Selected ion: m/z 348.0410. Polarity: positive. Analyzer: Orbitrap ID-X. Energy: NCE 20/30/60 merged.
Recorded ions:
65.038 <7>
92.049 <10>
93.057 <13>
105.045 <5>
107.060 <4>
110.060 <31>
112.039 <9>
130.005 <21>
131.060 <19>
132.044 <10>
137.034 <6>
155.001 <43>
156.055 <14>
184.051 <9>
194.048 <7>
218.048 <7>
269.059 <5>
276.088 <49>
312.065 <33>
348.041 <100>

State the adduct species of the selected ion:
[M+H]+
What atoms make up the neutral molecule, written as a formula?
C15H11Cl2N5O
Notes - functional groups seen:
aniline nitrogen, pyridine, aryl chloride
2D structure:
O=c1c(Cl)c(NCc2ccccn2)cnn1-c1cccc(Cl)n1
